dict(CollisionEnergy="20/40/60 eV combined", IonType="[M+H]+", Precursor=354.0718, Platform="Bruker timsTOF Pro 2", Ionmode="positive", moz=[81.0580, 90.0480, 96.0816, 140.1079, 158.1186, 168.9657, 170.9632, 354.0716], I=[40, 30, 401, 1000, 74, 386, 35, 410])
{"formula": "C16H20BrNO3", "fragments": "168.9657 C7H6Br+, 158.1186 C8H16NO2+, 140.1079 C8H14NO+, 96.0816 C6H10N+, 81.0580 C5H7N+", "groups": "carboxylic acid; amide; benzene ring; piperidine; aryl bromide", "smiles": "C1CCC(CCC(=O)O)CN1C(=O)Cc1ccc(Br)cc1"}
